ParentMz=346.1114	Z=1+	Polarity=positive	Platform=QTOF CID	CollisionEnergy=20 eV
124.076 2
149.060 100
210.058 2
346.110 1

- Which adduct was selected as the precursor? [M+H]+
- Calc. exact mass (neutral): 345.1035
- Formulas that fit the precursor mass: C18H19NO4S (+1.9 ppm), C13H14F3N5O3 (-2.2 ppm), C19H12FN5O (+4.4 ppm), C9H24N5O3PS2 (-4.9 ppm), C18H16FNO5 (+8.3 ppm); 75 CHNOPSFCl formulas within 10 ppm
- Formula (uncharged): C18H19NO4S
- Structure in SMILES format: COc1ccccc1NC(=O)CSCc1cccc2c1OCCO2
